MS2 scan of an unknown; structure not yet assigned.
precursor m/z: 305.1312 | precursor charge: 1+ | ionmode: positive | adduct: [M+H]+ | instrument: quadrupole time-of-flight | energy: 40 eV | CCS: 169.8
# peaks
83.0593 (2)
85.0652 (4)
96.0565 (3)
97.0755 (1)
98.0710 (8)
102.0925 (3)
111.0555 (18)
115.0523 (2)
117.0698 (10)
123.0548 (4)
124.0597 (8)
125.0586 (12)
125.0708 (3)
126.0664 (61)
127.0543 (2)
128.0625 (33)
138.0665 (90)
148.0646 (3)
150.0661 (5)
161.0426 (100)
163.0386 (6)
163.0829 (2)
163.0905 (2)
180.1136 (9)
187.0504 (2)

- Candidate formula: C16H20N2O2S
- Which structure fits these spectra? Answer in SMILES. c1(C(C)NC(=O)NC2CCOCC2)cc2ccccc2s1
